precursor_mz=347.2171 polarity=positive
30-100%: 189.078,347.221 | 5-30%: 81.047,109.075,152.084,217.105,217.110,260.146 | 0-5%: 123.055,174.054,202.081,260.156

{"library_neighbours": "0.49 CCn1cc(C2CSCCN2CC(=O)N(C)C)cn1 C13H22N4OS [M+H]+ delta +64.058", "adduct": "[M+H]+", "neutral_mass": "346.2117", "formula": "C17H26N6O2", "smiles": "CCn1nccc1CN(C)C(=O)c1nn(C)cc1CN1CCC(O)C1", "instrument": "Bruker timsTOF Pro 2", "collision_energy": "stepped 20/40/60 eV", "ccs": "180.8"}
